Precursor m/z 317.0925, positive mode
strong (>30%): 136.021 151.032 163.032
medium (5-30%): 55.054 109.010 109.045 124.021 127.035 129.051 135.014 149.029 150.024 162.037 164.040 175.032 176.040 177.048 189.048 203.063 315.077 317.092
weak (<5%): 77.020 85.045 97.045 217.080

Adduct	[M+H]+
Candidate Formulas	C11H14ClFN6O2 (+0.5 ppm), C14H15F3N2OS (-1.6 ppm), C13H18Cl2N4O (-1.7 ppm), C16H19ClF2S (-3.7 ppm), C17H17O4P (-3.9 ppm); 35 CHNOPSFCl formulas within 5 ppm
Formula	C14H15F3N2OS
Smiles	FC(F)(F)C(O)C1CCN(c2nc3ccccc3s2)CC1
Instrument	Orbitrap ID-X
Collision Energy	NCE 60
